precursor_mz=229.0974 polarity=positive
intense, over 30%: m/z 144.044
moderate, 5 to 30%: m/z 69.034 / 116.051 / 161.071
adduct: [M+H-H2O]+
formula: C13H14N2O3
fragments: 144.044 C9H6NO+; 116.051 C8H6N+; 69.034 C4H5O+
smiles: CC(CC(=O)O)NC(=O)c1ccc(CC#N)cc1
name: 3-{[4-(cyanomethyl)phenyl]formamido}butanoic acid
instrument: Bruker timsTOF Pro 2
collision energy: 20 eV
ccs: 162.6
